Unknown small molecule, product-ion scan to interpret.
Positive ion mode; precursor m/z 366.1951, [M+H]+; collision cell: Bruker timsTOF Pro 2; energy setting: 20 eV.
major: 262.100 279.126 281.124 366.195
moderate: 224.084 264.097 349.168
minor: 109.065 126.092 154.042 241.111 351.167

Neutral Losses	H3N (ammonia) to 349.168, C4H9NO (morpholine) to 279.126
Formula	C19H28ClN3O2
Smiles	NC1CCCC(C(=O)NCC(c2ccccc2Cl)N2CCOCC2)C1
